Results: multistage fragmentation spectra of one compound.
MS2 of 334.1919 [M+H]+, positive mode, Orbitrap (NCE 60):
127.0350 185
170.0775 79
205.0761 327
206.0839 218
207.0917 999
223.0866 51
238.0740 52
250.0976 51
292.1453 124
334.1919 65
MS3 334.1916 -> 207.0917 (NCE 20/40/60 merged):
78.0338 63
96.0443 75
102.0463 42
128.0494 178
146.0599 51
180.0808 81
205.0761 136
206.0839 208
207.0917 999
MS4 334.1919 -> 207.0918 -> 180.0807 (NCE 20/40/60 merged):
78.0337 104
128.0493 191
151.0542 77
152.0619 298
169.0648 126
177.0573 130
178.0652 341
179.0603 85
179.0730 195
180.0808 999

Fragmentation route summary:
C21H24N3O+ -(C7H13NO)-> C14H11N2+ -(CHN)-> C13H10N+
FORMULA	C21H23N3O
SMILES	c1ccc2c(C(=O)N(CCC)CCC)cc(-c3ccccn3)nc2c1
